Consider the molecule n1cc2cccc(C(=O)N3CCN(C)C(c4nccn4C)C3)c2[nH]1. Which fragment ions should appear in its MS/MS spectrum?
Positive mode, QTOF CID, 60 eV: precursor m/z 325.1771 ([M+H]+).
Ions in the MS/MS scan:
mz  rel. int. (%)
83.0603  21
90.0339  31
97.0759  3
98.0836  10
117.0452  71
145.0399  100
213.1128  4
CCS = 174.8
